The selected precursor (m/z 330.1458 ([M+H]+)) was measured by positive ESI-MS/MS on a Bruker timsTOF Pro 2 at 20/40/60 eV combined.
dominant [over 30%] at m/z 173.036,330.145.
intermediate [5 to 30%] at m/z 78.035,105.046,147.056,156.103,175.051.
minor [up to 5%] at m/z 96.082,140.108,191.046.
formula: C17H19N3O4
fragments: 175.051 C9H7N2O2+; 173.036 C9H5N2O2+; 156.103 C8H14NO2+; 147.056 C8H7N2O+; 78.035 C5H4N+
smiles: O=C(O)CCC1CCCN(C(=O)c2cnc3ccccn3c2=O)C1
